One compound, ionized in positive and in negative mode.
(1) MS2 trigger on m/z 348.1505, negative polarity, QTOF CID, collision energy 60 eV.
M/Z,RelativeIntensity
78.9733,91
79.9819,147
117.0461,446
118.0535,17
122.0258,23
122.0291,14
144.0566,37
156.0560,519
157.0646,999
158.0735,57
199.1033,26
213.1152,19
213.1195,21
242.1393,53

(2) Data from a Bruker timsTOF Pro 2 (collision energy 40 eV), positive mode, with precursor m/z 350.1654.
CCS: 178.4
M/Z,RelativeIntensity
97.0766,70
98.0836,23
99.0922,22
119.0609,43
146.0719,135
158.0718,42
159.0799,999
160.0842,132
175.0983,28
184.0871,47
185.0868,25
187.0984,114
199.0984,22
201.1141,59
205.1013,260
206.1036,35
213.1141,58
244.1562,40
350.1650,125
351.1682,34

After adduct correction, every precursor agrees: 349.1578 from 348.1505 as [M-H]-; 349.1581 from 350.1654 as [M+H]+.
What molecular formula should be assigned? C16H23N5O2S. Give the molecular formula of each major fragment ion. from the [M+H]+ precursor, 213.1141 C12H13N4+; 201.1141 C11H13N4+; 187.0984 C10H11N4+; 146.0719 C8H8N3+; 97.0766 C5H9N2+. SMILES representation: N1(S(=O)(=O)CCC)CCN(Cc2nc(N)c3ccccc3n2)CC1.
